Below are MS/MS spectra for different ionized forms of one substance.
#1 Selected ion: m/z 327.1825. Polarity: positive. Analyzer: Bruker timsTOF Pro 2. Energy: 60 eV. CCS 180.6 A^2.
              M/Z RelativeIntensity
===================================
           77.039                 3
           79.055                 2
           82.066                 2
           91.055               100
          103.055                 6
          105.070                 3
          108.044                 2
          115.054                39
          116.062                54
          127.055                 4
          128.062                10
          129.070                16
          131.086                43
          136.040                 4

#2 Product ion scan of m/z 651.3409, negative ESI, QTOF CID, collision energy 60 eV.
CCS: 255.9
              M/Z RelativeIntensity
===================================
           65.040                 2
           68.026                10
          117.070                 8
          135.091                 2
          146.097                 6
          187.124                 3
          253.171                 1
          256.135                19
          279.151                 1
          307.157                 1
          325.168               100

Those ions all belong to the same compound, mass 326.1752 from 327.1825 as [M+H]+; 326.1741 from 651.3409 as [2M-H]-.
So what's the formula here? C18H22N4O2
Fragment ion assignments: from the [M+H]+ precursor, 131.086 C10H11+, 129.070 C10H9+, 116.062 C9H8+, 115.054 C9H7+, 91.055 C7H7+
Structure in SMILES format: C1(C(=O)O)CC(NCc2ccc(C3CC3)cc2)C(n2ccnn2)C1
